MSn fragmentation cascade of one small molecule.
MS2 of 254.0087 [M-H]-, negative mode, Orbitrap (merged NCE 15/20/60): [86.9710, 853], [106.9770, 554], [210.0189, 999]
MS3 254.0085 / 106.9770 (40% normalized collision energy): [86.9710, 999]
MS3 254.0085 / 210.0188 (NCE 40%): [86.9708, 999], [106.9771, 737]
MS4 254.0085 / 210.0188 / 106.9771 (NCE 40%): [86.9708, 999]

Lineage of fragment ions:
C11H6F2NO2S-, minus CO2 gives C10H6F2NS-
Elemental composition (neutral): C11H7F2NO2S. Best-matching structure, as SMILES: O=C(O)c1sc(-c2ccccc2)nc1C(F)F.
